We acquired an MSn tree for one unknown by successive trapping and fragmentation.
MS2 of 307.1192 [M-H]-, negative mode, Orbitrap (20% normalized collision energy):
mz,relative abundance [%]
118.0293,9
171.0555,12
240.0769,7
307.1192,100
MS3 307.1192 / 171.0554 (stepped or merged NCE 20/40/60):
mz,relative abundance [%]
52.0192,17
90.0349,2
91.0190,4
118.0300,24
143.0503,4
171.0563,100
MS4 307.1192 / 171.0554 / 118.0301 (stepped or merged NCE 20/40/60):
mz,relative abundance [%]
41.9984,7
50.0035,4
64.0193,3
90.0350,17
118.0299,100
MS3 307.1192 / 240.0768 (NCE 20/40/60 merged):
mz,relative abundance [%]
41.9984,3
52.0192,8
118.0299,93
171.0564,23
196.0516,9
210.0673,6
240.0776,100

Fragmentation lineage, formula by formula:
C17H15N4O2-, minus C7H8N2O gives C10H7N2O-, minus C3H3N gives C7H4NO-
C17H15N4O2-, minus C4H5N gives C13H10N3O2-
Deduce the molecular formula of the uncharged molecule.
C17H16N4O2
Output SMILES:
O=C(NCCn1cccc1)c1[nH]nc2c1COc1ccccc1-2
